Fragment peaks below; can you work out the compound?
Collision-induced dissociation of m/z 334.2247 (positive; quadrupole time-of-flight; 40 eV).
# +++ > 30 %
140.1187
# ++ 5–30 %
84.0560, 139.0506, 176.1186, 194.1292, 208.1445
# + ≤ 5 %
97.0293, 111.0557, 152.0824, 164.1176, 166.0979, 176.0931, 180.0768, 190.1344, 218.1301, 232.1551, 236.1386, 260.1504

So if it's [M+H]+, the molecule itself is 334.2247 - 1.0073 = 333.2174 Da.
Searched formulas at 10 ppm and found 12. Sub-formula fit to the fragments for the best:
C17H27N5O2 +2.8 ppm, 100%
C12H28ClN9 +5.4 ppm, 84%
C12H25F2N9 -8.0 ppm, 76%
C22H27N3 -9.2 ppm, 77%
Since C17H27N5O2 explains more fragment intensity than any rival, it was chosen (+2.8 ppm, RDBE 7).
Product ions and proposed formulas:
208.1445 C11H18N3O+, loss of C6H10N2O
194.1292 C10H16N3O+, loss of C7H12N2O
176.1186 C10H14N3+, loss of C7H14N2O2
140.1187 C7H14N3+, loss of C10H14N2O2
84.0560 C3H6N3+, loss of C14H22N2O2
Rough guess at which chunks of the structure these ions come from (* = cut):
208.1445 *CCCC(=O)Nc1cc(C(C)(C)C)n[nH]1
194.1292 *CCC(=O)Nc1cc(C(C)(C)C)n[nH]1
140.1187 *Nc1cc(C(C)(C)C)n[nH]1
84.0560 *Nc1cc(*)n[nH]1
ID: CC(C)(C)c1cc(NC(=O)CCCc2nc(C(C)(C)C)no2)[nH]n1  FORMULA: C17H27N5O2
